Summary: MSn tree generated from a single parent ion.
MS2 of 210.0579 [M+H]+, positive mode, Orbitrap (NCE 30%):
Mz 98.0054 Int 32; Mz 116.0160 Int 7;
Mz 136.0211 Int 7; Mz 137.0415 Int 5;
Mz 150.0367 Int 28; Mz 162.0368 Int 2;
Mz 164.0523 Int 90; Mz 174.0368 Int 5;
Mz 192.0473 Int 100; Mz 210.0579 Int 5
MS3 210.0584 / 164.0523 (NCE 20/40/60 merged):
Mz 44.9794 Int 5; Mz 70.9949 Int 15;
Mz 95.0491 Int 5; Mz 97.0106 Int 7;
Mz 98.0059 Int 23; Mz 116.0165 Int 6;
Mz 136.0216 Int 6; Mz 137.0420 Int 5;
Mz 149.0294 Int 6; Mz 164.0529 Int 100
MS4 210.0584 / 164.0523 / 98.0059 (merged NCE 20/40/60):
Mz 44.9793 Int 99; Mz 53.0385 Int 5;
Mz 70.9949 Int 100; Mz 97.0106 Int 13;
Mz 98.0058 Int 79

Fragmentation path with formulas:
C10H12NO2S+, minus CH2O2 gives C9H10NS+, minus C5H6 gives C4H4NS+
1. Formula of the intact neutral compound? C10H11NO2S
2. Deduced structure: O=C(O)C1C2CCC1(c1cscn1)C2
